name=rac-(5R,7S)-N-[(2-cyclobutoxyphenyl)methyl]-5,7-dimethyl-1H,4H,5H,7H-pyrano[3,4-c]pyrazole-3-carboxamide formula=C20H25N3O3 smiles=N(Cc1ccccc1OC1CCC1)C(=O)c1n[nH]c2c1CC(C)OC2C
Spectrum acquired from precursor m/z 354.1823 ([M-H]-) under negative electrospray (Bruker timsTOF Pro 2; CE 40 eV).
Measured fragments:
80.0502 (3), 107.0617 (100, C6H7N2-), 120.0458 (4, C7H6NO-), 150.0672 (90, C7H8N3O-), 151.0868 (3, C8H11N2O-), 162.0663 (3, C8H8N3O-), 194.0936 (37, C9H12N3O2-), 238.0975 (3, C14H12N3O-), 256.1109 (9), 282.1264 (3), 310.1562 (34, C18H20N3O2-), 354.1791 (3, C20H24N3O3-)
CCS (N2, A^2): 189.7
